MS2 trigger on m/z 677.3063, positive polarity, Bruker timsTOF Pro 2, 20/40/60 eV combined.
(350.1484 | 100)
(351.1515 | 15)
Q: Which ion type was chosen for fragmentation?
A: [2M+Na]+
Q: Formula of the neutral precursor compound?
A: C18H21N3O3
Q: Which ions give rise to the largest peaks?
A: 350.1484 C18H21N3NaO3+
Q: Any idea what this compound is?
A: 6-(6-methoxy-1,2,3,4-tetrahydroquinoline-1-carbonyl)-2-propyl-2,3-dihydropyridazin-3-one
Q: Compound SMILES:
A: CCCn1nc(C(=O)N2CCCc3cc(OC)ccc32)ccc1=O
